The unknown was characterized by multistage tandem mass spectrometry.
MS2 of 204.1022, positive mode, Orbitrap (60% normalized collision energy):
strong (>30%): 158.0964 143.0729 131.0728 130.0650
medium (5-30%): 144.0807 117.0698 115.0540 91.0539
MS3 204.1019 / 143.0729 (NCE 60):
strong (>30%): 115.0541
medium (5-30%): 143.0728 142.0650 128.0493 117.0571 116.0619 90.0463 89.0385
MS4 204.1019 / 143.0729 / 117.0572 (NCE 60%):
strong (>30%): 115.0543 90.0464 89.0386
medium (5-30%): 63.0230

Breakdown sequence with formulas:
C12H14NO2+, minus C2H5O2 gives C10H9N+, minus C2H2 gives C8H7N+
{"adduct": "[M+H]+", "formula": "C12H13NO2", "smiles": "CC(C(=O)O)c1cn(C)c2ccccc12", "name": "2-(1-methyl-1H-indol-3-yl)propanoic acid"}
